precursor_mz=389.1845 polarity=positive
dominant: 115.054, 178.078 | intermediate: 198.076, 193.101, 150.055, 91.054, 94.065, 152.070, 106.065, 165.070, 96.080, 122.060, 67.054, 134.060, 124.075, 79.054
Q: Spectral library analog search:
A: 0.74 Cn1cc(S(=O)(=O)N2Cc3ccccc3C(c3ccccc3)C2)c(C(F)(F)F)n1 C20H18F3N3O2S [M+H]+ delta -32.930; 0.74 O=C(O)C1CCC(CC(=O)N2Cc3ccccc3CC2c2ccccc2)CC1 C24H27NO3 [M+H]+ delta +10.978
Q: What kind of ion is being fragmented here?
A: [M+H]+
Q: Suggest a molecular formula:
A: C24H24N2O3
Q: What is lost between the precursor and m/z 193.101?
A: C9H12N2O3
Q: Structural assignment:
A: O=C(c1coc(C2CCOCC2)n1)N1Cc2ccccc2C(c2ccccc2)C1
Q: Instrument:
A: Orbitrap ID-X
Q: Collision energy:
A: NCE 60%
